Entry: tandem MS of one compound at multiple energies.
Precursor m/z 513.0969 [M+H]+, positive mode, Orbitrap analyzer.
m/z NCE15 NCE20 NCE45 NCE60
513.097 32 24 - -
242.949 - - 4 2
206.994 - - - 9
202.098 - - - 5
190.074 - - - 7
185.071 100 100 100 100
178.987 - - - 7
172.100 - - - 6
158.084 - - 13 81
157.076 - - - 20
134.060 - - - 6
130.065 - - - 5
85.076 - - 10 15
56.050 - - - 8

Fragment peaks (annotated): 185.071 C11H9N2O+, 158.084 C10H10N2+, 157.076 C10H9N2+, 85.076 C4H9N2+. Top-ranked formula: C22H20ClF3N4O3S. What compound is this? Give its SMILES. Cc1ccnn1-c1ccc(C(=O)N2CCN(S(=O)(=O)c3ccc(Cl)c(C(F)(F)F)c3)CC2)cc1. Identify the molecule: Smurf1-IN-A01.
